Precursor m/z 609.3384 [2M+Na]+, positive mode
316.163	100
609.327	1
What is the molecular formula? C15H23N3O3. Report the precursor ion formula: C30H46N6NaO6+. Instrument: Bruker timsTOF Pro 2. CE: 20 eV. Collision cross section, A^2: 258.6.
